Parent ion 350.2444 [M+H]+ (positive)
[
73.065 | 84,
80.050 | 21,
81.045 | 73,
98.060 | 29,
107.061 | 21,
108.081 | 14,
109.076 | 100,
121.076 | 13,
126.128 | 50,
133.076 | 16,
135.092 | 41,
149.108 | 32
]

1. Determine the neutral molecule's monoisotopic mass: 349.2365
2. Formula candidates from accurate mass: C12H31N9OS (-0.3 ppm), C16H32FN3O4 (-1.6 ppm), C19H31N3O3 (+1.7 ppm); 17 CHNOPSFCl formulas within 10 ppm
3. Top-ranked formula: C19H31N3O3
4. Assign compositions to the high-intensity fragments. 109.076 C6H9N2+, 81.045 C4H5N2+, 73.065 C4H9O+
5. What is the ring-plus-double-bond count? 6
6. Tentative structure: CCn1cc(C2OCCCC2C(=O)N2CC(C)(C)OC(C)(C)C2)cn1
7. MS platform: Bruker timsTOF Pro 2
8. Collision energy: 60 eV
9. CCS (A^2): 187.3
